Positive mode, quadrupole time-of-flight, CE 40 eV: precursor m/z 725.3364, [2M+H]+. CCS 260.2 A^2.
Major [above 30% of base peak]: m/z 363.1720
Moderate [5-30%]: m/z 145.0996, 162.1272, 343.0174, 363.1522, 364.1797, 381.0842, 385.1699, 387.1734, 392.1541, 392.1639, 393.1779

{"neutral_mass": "362.1630", "formula": "C22H22N2O3", "precursor_ion": "C44H45N4O6+", "fragments": "363.1720 C22H23N2O3+; 162.1272 C11H16N+; 145.0996 C11H13+", "groups": "amide, imide, benzene ring, pyrrolidine", "smiles": "Cc1ccc2c(c1)C(=O)N(CC(=O)N1CCC(c3ccccc3)C1C)C2=O"}
